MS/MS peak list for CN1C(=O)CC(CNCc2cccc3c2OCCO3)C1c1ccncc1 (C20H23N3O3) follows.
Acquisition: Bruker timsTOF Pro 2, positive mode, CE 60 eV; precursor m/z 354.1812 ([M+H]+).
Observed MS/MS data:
149.0603	100
77.0386	72
105.0340	41
91.0546	31
103.0545	29
93.0705	14
121.0651	14
123.0442	10
131.0492	9
107.0491	7
93.0342	5
65.0387	3
134.0359	2
CCS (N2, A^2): 185.1
